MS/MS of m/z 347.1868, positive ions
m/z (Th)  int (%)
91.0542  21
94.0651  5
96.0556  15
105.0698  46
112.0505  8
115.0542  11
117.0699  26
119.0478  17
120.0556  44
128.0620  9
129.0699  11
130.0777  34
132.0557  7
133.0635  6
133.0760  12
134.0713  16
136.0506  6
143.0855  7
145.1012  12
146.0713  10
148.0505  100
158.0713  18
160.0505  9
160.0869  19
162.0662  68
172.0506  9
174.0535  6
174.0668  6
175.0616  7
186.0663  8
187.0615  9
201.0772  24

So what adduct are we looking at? [M+H]+
Provide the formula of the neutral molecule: C21H22N4O
Precursor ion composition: C21H23N4O+
Diagnostic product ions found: 91.0542 = benzyl/tropylium
Predicted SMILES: Cc1ccccc1C1CC(N(C(=O)c2cnc3nccn3c2)C2CC2)C1
Instrument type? Orbitrap ID-X
Energy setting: 60% (normalized)
